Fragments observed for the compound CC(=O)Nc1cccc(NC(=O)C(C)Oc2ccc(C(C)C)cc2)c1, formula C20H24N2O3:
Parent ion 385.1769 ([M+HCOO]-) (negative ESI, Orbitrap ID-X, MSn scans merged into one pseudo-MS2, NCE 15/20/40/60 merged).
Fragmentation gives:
strong (>30%): 135.081 [C9H11O-] 225.139 267.150 [C17H19N2O-] 339.171 [C20H23N2O3-]
medium (5-30%): 44.998 108.045 134.098 150.056 161.071 [C9H9N2O-] 203.082 [C11H11N2O2-] 209.108 [C14H13N2-]
weak (<5%): 90.035 [C6H4N-]
